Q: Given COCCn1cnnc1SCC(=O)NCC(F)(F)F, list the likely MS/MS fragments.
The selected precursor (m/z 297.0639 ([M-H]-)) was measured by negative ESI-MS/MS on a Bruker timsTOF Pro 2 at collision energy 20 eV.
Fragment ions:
ion at 67.0303, 7
ion at 98.9893, 6
ion at 99.0016, 2
ion at 99.9965, 4
ion at 124.0010, 9
ion at 126.0133, 32
ion at 140.0283, 5
ion at 158.0396, 100
ion at 165.0386, 11
ion at 169.9896, 15
ion at 172.0044, 36
ion at 196.9994, 15
ion at 211.0430, 3
ion at 239.0236, 11
ion at 265.0376, 23
ion at 297.0656, 15
CCS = 159.3
